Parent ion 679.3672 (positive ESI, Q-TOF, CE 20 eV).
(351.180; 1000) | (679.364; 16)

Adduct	[2M+Na]+
Neutral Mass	328.1899
Formula	C18H24N4O2
Fragments	351.180 C18H24N4NaO2+
